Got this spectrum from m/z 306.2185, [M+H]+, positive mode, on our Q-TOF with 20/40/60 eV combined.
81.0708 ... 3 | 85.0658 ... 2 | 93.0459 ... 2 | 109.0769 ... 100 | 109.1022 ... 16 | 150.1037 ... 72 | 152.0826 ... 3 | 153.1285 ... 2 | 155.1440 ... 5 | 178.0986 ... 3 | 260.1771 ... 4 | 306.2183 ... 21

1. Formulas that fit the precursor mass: C10H27N9S (+0.7 ppm), C17H27N3O2 (+2.9 ppm), C16H32ClNO2 (-3.1 ppm), C12H28ClN7 (+5.7 ppm); 9 CHNOPSFCl formulas within 10 ppm
2. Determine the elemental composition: C17H27N3O2
3. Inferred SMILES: CCOC1CC(N(C)C(=O)c2ccnc(C)n2)C1(CC)CC
